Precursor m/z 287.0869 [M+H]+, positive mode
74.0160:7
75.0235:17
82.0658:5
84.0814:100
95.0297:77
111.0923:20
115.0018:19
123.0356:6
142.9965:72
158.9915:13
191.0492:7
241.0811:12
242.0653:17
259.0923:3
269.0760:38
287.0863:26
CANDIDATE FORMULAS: C12H12F6O (+1.4 ppm), C12H15FN2O3S (+3.1 ppm), C10H19ClO7 (-8.1 ppm); 44 CHNOPSFCl formulas within 10 ppm
FORMULA: C12H15FN2O3S
SMILES: O=C1NCCCCC1NS(=O)(=O)c1ccc(F)cc1
INSTRUMENT: Bruker timsTOF Pro 2
COLLISION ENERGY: 20/40/60 eV combined
CCS: 161.3
